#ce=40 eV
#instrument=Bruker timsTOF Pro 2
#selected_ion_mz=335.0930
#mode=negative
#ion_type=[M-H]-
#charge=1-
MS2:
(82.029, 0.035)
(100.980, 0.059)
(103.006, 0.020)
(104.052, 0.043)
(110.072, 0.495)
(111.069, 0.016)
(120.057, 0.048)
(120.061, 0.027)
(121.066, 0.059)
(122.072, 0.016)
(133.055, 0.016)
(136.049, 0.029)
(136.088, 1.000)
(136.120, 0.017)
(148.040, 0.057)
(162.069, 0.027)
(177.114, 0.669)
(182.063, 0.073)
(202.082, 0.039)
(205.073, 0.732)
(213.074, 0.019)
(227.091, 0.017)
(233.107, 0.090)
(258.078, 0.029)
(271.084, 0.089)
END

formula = C15H17ClN4O3
smiles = Cc1cc(N2CCCC(NC(=O)c3ccc(Cl)o3)C2=O)n(C)n1
name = 5-chloro-N-[1-(1,3-dimethyl-1H-pyrazol-5-yl)-2-oxopiperidin-3-yl]furan-2-carboxamide
